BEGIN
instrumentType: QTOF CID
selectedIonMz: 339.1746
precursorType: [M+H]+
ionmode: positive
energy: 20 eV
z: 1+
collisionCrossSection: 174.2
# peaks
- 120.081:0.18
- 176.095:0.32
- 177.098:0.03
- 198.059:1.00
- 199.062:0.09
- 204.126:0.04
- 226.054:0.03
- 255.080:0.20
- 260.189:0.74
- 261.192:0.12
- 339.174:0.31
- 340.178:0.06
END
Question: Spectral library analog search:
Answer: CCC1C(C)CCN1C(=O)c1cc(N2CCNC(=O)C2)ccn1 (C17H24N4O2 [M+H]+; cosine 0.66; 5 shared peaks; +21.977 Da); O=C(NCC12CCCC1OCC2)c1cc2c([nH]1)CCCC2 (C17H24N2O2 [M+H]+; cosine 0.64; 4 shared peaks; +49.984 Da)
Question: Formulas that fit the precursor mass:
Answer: C10H26N8OS2 (+0.7 ppm), C25H22O (+0.8 ppm), C14H24F6O2 (-2.1 ppm), C17H26N2O3S (+2.7 ppm), C12H24F2N6OS (-8.0 ppm); 43 CHNOPSFCl formulas within 10 ppm
Question: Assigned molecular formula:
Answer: C17H26N2O3S
Question: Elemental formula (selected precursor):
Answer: C17H27N2O3S+
Question: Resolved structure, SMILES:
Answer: C(C(=O)N1CC(C)(C)C1(C)C)N(c1ccccc1C)S(C)(=O)=O
